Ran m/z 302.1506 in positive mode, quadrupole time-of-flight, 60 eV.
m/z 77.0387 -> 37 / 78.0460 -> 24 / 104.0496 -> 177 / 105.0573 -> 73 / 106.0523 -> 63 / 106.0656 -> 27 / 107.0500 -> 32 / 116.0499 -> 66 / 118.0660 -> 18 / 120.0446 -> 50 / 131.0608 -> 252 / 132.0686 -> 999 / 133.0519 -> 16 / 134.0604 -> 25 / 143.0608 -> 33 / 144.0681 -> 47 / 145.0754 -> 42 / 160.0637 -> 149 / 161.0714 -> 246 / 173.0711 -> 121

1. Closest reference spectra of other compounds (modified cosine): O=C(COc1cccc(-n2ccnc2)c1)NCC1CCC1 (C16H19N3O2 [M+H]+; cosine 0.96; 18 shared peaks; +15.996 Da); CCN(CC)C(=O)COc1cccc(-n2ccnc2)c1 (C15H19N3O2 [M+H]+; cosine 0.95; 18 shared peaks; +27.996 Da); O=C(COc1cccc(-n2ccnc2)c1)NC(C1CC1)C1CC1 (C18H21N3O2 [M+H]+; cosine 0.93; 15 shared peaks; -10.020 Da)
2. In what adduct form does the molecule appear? [M+H]+
3. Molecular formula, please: C16H19N3O3
4. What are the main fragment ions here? 161.0714 C9H9N2O+, 132.0686 C8H8N2+, 131.0608 C8H7N2+
5. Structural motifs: amide; benzene ring; imidazole
6. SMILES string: O=C(COc1cccc(-n2ccnc2)c1)NC1CCOCC1
